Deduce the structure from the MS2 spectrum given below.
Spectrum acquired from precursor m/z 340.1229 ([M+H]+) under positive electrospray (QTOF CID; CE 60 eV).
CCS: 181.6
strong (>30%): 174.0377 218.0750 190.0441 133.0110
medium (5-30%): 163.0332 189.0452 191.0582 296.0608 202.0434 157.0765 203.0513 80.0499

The [M+H]+ assignment implies a neutral mass of 340.1229 - 1.0073 = 339.1156 Da.
Entry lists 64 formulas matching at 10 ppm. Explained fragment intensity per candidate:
C11H16F3N5O4 +0.5 ppm, 93%
C17H17N5OS +0.7 ppm, 96%
C12H20F2N3O4P -1.0 ppm, 93%
C14H18FN5O2S -2.7 ppm, 93%
The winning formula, C17H17N5OS, shows a +0.7 ppm deviation and RDBE 12.
My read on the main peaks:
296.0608 C14H10N5OS+, loss of C3H8
218.0750 C11H12N3S+, loss of C6H6N2O
202.0434 C10H8N3S+, loss of C7H10N2O
190.0441 C9H8N3S+, loss of C8H10N2O
174.0377 C10H8NS+, loss of C7H10N4O
163.0332 C8H7N2S+, loss of C9H11N3O
Which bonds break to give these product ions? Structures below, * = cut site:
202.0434 *N(*)c1ncnc2sc3c(c12)CCCC3
ID: O=c1[nH]cnc2c1CCN(c1ncnc3sc4c(c13)CCCC4)C2  FORMULA: C17H17N5OS
